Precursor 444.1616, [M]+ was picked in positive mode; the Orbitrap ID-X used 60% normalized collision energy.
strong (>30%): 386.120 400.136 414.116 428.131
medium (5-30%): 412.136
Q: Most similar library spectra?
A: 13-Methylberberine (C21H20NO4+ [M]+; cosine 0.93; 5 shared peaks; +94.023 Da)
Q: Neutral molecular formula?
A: C27H23FNO4+
Q: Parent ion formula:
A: C27H23FNO4+
Q: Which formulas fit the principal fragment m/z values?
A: 428.131 C26H19FNO4+, 400.136 C25H19FNO3+, 386.120 C24H17FNO3+
Q: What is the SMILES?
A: COc1ccc2c(Cc3ccccc3F)c3[n+](cc2c1OC)CCc1cc2c(cc1-3)OCO2
